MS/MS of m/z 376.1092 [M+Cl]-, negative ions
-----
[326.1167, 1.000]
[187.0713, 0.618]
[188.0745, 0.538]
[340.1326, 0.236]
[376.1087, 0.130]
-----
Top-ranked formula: C15H23N3O4S. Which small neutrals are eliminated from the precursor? ClH (hydrogen chloride) to 340.1326. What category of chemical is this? Benzenesulfonamides. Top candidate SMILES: CCN1CCCC1CNC(=O)c1cc(S(N)(=O)=O)ccc1OC. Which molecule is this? Levosulpiride. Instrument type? Orbitrap ID-X. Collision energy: 15% (normalized).
